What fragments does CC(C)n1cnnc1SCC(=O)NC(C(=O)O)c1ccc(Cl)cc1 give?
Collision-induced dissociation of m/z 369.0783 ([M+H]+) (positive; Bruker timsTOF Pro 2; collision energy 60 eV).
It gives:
Mass: 70.0406,77.0392,113.0157,114.0124,140.0266,141.0106,142.0077,169.0049
norm. int.: 8.9,19.0,20.5,100.0,21.7,13.4,18.3,3.2
assignment: C2H4N3+,C6H5+,C6H6Cl+,C3H4N3S+,C7H7ClN+,C7H6ClO+,C4H4N3OS+,C8H6ClO2+
Ion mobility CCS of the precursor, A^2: 188.6
